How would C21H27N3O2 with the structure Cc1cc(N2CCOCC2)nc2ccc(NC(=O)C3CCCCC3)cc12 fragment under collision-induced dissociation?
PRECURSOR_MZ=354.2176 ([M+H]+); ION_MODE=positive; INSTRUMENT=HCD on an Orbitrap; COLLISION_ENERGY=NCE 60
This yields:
strong (>30%): 200.1185 201.1025 310.1921 354.2179
medium (5-30%): 55.0542 83.0855 157.0761 172.0998 173.0949 175.0868 198.1028 199.1107 243.1369 244.1450 245.1287 308.1761
